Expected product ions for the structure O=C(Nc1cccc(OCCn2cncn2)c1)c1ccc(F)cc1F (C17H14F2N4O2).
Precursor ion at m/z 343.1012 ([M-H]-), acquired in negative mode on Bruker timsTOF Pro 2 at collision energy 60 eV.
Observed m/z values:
(68.026,3) = C2H2N3-|(73.009,18)|(93.015,100)|(113.022,11) = C6H3F2-|(134.025,15) = C7H4NO2-
